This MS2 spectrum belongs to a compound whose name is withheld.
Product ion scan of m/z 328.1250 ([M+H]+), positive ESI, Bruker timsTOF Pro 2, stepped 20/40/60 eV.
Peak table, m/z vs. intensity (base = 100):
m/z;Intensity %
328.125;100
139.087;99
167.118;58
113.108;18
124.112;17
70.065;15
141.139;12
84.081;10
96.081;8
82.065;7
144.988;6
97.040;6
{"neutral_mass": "327.1172", "fragments": "167.118 C9H15N2O+; 141.139 C8H17N2+; 139.087 C7H11N2O+; 124.112 C8H14N+; 113.108 C6H13N2+; 96.081 C6H10N+; 84.081 C5H10N+; 70.065 C4H8N+", "formula": "C15H22ClN3OS", "smiles": "O=C(NCCc1ccc(Cl)s1)N1CCC(N2CCCC2)C1"}
